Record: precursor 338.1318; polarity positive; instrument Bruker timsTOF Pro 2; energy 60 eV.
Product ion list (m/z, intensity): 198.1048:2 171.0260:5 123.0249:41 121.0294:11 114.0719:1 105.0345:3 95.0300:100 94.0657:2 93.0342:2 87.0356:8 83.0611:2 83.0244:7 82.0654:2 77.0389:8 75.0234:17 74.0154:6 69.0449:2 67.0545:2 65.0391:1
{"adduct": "[M+H]+", "formula": "C16H17F2N3O3", "smiles": "Cc1noc(C2CCN(C(=O)c3ccccc3OC(F)F)CC2)n1", "name": "1-[2-(difluoromethoxy)benzoyl]-4-(3-methyl-1,2,4-oxadiazol-5-yl)piperidine"}
